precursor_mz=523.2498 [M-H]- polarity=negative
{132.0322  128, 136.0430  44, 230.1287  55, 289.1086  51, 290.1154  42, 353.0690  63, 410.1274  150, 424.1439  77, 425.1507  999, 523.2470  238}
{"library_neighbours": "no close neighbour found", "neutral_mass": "524.2570", "formula": "C27H36N6O3S", "precursor_ion": "C27H35N6O3S-", "class": "Benzene and substituted derivatives / Benzenesulfonamides", "name": "Fedratinib", "smiles": "Cc1cnc(Nc2ccc(OCCN3CCCC3)cc2)nc1Nc1cccc(S(=O)(=O)NC(C)(C)C)c1", "instrument": "Orbitrap ID-X", "collision_energy": "NCE 45%"}
